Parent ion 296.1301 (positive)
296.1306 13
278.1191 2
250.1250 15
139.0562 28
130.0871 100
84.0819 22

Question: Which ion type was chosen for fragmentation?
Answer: [M+H]+
Question: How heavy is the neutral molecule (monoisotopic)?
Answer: 295.1220
Question: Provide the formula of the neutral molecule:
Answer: C15H18FNO4
Question: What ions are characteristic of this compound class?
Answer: 84.0819 = tetrahydropyridinium (piperidine type)
Question: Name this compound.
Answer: 1-[2-(3-fluoro-4-methoxyphenyl)acetyl]piperidine-2-carboxylic acid
Question: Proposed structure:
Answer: COc1ccc(CC(=O)N2CCCCC2C(=O)O)cc1F
Question: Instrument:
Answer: Bruker timsTOF Pro 2
Question: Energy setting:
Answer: 20 eV
Question: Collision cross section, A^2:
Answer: 168.2
